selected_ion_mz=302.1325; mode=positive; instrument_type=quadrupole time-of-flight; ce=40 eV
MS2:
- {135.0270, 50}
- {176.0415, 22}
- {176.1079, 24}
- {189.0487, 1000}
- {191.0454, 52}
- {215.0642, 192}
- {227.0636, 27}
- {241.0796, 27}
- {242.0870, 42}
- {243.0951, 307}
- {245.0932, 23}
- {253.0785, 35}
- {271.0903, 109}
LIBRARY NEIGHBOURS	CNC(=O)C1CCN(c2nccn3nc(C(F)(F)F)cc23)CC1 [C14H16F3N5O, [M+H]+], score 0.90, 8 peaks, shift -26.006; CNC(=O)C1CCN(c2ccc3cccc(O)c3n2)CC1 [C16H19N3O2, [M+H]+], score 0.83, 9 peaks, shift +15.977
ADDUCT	[M+H]+
CANDIDATE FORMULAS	C16H19N3OS (+1.1 ppm), C11H14F3N7 (-3.5 ppm), C13H17F6N (-4.3 ppm), C11H19F4N3S (+5.5 ppm); 32 CHNOPSFCl formulas within 10 ppm
FORMULA	C16H19N3OS
NAME	N-methyl-1-(5-phenyl-1,3-thiazol-2-yl)piperidine-4-carboxamide
SMILES	CNC(=O)C1CCN(c2ncc(-c3ccccc3)s2)CC1
